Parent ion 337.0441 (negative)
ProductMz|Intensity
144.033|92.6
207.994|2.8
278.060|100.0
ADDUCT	[M-H]-
FORMULA	C13H14N4O3S2
SMILES	N1(S(=O)(=O)c2ccc(C(=O)Nc3nncs3)cc2)CCCC1
INSTRUMENT	Bruker timsTOF Pro 2
COLLISION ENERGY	40 eV
CCS	179.0
